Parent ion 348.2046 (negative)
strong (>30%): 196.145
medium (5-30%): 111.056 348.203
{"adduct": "[M-H]-", "formula": "C17H27N5O3", "fragments": "196.145 C10H18N3O-, 111.056 C5H7N2O-", "rdbe": "7", "smiles": "CCc1ncc(CNC(=O)N2CCN(C(=O)N3CCCCC3)CC2)o1", "instrument": "Bruker timsTOF Pro 2", "collision_energy": "stepped 20/40/60 eV", "ccs": "199.1"}
